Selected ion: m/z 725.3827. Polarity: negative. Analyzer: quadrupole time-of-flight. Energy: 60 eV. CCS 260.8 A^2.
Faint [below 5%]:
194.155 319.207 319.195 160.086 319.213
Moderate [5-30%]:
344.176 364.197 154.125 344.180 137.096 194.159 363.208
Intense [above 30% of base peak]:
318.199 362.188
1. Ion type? [2M-H]-
2. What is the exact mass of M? 363.1958
3. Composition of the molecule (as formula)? C19H26FN3O3
4. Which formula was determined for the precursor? C38H51F2N6O6-
5. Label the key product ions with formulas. 318.199 C18H25FN3O-; 194.155 C12H20NO-; 154.125 C9H16NO-
6. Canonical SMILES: O=C(O)CC1(CC(=O)NC2CCN(c3ncccc3F)C2)CCCCC1
7. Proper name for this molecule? 2-[1-({[1-(3-fluoropyridin-2-yl)pyrrolidin-3-yl]carbamoyl}methyl)cyclohexyl]acetic acid
